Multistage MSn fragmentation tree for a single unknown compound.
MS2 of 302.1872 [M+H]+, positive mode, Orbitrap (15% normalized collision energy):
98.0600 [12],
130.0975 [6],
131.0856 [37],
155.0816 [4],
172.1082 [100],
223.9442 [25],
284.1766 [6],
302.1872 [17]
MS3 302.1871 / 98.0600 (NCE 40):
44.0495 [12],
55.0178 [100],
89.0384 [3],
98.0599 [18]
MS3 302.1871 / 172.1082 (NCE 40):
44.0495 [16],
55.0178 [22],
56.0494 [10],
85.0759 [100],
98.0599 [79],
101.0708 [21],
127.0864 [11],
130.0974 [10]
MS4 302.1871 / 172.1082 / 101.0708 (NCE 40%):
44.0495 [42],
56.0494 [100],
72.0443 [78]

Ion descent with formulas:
C17H24N3O2+, minus C12H16N2O gives C5H8NO+
C17H24N3O2+, minus C10H10 gives C7H14N3O2+, minus C3H5NO gives C4H9N2O+
Question: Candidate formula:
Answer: C17H23N3O2
Question: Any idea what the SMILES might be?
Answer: O=C1CCN(CC(=O)NC2CCCc3ccccc32)CCN1
